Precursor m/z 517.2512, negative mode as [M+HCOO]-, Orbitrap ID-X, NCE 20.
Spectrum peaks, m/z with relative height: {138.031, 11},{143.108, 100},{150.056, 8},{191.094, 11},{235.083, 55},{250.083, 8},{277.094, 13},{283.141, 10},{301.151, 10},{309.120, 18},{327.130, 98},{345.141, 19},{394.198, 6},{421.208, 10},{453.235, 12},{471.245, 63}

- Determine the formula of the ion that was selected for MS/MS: C22H37N4O10-
- Main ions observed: 471.245 C21H35N4O8-; 327.130 C13H19N4O6-; 143.108 C8H15O2-
- Give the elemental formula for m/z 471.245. C21H35N4O8-
- Which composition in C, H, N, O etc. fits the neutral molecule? C21H36N4O8
- Functional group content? carboxylic acid; ester; amide; alcohol; methoxy; guanidine
- Molecular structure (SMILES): CCCCCCCC(=O)OCC(O)C(OC)C1OC(C(=O)O)=CC(N=C(N)N)C1NC(C)=O
- Compound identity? Laninamivir octanoate
